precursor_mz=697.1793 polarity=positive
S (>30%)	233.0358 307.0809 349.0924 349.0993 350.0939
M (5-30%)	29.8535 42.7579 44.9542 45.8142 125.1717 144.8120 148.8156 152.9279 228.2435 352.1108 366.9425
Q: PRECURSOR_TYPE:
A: [2M+H]+
Q: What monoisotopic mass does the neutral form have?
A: 348.0852
Q: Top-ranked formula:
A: C15H16ClF3N2O2
Q: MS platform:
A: Bruker timsTOF Pro 2
Q: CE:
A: stepped 20/40/60 eV
Q: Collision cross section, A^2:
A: 230.2
